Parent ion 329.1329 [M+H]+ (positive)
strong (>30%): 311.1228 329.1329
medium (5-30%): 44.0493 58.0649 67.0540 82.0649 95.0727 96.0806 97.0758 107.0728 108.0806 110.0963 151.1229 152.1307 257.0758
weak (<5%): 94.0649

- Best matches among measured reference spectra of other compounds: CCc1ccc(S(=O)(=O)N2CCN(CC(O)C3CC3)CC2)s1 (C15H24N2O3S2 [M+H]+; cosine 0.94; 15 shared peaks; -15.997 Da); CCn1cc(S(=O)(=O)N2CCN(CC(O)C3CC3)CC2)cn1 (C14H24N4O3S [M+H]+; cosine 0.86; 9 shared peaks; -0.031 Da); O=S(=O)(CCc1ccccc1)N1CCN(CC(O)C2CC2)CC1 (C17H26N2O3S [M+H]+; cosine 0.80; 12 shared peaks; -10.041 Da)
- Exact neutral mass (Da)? 328.1257
- Which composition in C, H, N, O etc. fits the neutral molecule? C15H21FN2O3S
- Identify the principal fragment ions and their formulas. 311.1228 C15H20FN2O2S+; 110.0963 C7H12N+; 107.0728 C7H9N+; 97.0758 C5H9N2+; 95.0727 C6H9N+
- Structural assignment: O=S(=O)(c1cccc(F)c1)N1CCN(CC(O)C2CC2)CC1
- Instrument: Orbitrap ID-X
- Which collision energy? merged NCE 20/30/60
